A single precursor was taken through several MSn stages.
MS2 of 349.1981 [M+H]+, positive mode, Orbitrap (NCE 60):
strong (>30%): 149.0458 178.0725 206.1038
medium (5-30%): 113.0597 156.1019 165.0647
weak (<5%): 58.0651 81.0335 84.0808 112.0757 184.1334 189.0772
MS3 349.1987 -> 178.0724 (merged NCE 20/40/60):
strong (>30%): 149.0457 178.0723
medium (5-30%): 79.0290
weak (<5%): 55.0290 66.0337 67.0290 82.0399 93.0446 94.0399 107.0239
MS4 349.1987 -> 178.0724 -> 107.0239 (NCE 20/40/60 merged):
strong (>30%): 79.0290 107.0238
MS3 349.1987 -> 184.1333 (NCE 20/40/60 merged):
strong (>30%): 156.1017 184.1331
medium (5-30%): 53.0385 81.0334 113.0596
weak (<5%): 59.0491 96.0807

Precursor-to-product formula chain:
C16H25N6O3+ -(C9H17NO2)-> C7H8N5O+
C16H25N6O3+ -(C6H7N5O)-> C10H18NO2+
FORMULA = C16H24N6O3
SMILES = COC(=O)C1CCN(CCCNc2nc3c(cnn3C)c(=O)[nH]2)CC1
